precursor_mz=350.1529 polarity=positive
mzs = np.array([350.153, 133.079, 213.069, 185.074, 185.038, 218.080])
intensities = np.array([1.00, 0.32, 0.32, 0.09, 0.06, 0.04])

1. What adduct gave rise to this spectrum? [M+H]+
2. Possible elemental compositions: C17H23N3O3S (-1.1 ppm), C17H20F5NO (-2.5 ppm), C10H26ClFN5O3P (+3.0 ppm), C10H23N9OS2 (-3.1 ppm), C17H21ClFN5 (-3.8 ppm); 31 CHNOPSFCl formulas within 5 ppm
3. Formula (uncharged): C17H23N3O3S
4. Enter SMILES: CCN=C1SC(C(=O)Nc2cccc(OCC)c2)CC(=O)N1CC
5. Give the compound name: N-(3-ethoxyphenyl)-3-ethyl-2-(ethylimino)-4-oxo-1,3-thiazinane-6-carboxamide
6. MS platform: Orbitrap ID-X
7. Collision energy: NCE 20%
